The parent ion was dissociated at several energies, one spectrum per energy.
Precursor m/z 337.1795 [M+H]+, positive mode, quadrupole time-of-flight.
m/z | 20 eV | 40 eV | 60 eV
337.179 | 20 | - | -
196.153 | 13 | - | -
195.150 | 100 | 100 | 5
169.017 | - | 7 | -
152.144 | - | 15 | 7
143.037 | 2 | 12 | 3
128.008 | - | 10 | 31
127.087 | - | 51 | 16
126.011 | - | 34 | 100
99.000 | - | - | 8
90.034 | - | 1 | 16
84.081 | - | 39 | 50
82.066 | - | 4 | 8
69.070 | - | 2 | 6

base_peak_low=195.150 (C11H19N2O+); base_peak_high=126.011 (C6H5ClN+)
Question: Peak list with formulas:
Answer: 195.150 C11H19N2O+, 152.144 C10H18N+, 143.037 C6H8ClN2+, 127.087 C6H11N2O+, 126.011 C6H5ClN+, 90.034 C6H4N+, 84.081 C5H10N+
Question: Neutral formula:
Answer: C17H25ClN4O
Question: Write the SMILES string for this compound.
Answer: O=C(NCc1ccc(Cl)cn1)NC1CCN(C2CCCC2)CC1
